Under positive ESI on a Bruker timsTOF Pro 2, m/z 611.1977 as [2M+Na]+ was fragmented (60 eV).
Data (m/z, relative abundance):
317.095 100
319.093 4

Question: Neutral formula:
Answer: C14H18N2O3S
